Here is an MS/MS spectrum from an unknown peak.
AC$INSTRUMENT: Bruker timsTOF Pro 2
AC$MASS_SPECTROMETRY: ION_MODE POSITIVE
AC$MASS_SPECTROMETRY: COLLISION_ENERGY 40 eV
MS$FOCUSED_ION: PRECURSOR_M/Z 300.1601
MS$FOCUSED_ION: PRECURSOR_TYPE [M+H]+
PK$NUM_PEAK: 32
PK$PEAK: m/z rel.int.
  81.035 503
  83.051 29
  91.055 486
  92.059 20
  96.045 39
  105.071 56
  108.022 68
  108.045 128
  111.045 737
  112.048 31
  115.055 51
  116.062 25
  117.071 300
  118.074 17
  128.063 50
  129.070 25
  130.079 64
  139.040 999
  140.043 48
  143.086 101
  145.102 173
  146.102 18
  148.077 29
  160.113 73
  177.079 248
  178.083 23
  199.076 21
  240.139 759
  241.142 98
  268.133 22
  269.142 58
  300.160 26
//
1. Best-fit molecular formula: C18H21NO3
2. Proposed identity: 3-benzyl-1-[5-(methoxymethyl)furan-2-carbonyl]pyrrolidine
3. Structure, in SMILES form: COCc1ccc(C(=O)N2CCC(Cc3ccccc3)C2)o1
